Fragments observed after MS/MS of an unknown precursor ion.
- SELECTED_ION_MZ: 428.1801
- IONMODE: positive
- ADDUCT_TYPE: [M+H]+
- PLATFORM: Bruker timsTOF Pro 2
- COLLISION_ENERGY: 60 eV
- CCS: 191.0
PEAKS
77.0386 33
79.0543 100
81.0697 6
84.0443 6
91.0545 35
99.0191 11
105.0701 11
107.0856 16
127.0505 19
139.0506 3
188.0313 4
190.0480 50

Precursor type [M+H]+; M(neutral) = 428.1801 - 1.0073 = 427.1728 Da.
Elemental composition C20H24F3N3O4 (+2.2 ppm, RDBE 9), picked from 149 formulas within 10 ppm.
The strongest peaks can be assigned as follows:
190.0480 C8H7F3NO+, loss of C12H18N2O3
127.0505 C5H7N2O2+, loss of C15H18F3NO2
107.0856 C8H11+, loss of C12H14F3N3O4
105.0701 C8H9+, loss of C12H16F3N3O4
99.0191 C3H3N2O2+, loss of C17H22F3NO2
91.0545 C7H7+, loss of C13H18F3N3O4
84.0443 C4H6NO+, loss of C16H19F3N2O3
79.0543 C6H7+, loss of C14H18F3N3O4
77.0386 C6H5+, loss of C14H20F3N3O4; phenyl
Candidate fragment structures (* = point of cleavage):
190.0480 *CN(*)c1cccc(OC(F)(F)F)c1
127.0505 *C(=O)NC1CCN(*)C1=O
84.0443 *C1CCN(*)C1=O
77.0386 *c1cccc(*)c1
With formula C20H24F3N3O4, the structure that explains the spectrum is O1C(CNC(=O)NC2CCN(c3cccc(OC(F)(F)F)c3)C2=O)CCC12CCC2.
